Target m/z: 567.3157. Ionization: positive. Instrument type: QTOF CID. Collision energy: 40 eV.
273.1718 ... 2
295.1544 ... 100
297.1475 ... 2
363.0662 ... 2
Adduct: [2M+Na]+
Neutral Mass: 272.1637
Formula: C15H20N4O
Precursor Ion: C30H40N8NaO2+
